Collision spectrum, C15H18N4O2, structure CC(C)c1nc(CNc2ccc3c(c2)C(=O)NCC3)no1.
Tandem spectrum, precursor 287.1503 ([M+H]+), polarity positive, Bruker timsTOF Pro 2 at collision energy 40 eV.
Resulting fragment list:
No.	M/Z	rel_int
1	105.0677	5
2	117.0578	8
3	118.0656	7
4	130.0655	8
5	132.0803	21
6	146.0607	12
7	147.0914	8
8	157.0767	11
9	175.0870	100
10	188.0824	7
11	200.0825	4
